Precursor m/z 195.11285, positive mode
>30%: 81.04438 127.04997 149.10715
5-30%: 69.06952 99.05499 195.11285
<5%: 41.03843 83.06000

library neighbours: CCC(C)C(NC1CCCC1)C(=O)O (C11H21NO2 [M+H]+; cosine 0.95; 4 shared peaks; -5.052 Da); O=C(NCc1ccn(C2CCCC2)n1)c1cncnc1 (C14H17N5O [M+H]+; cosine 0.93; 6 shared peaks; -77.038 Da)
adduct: [M+H]+
candidate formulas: C10H14N2O2 (+0.2 ppm), C5H15ClN6 (+4.6 ppm)
formula: C10H14N2O2
fragments: 149.10715 C9H13N2+; 127.04997 C5H7N2O2+; 81.04438 C4H5N2+
smiles: O=C(O)Cc1ccn(C2CCCC2)n1
instrument: Orbitrap ID-X
collision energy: NCE 30
